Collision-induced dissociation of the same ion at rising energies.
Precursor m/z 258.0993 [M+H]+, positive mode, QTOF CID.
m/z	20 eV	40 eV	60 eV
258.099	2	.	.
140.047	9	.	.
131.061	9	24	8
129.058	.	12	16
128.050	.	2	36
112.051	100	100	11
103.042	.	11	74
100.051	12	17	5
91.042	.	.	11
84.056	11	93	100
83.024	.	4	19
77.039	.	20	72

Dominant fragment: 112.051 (C4H6N3O+) at low energy, 84.056 (C3H6N3+) at high energy.
FRAGMENTS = 131.061 C8H7N2+, 112.051 C4H6N3O+, 100.051 C3H6N3O+, 84.056 C3H6N3+, 83.024 C3H3N2O+, 77.039 C6H5+
FORMULA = C12H11N5O2
SMILES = Cn1cnc(=O)n1Cc1nc(-c2ccccc2)no1
